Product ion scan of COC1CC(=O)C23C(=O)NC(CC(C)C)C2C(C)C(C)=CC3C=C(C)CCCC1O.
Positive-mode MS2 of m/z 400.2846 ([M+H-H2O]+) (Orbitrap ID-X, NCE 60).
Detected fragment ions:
strong (>30%): 96.0443 166.0866
medium (5-30%): 55.0541 67.0540 79.0540 81.0697 91.0541 93.0697 95.0854 105.0697 107.0854 110.0237 119.0856 124.0392 131.0856 138.0913 145.1014 162.0552 169.1016 176.0711
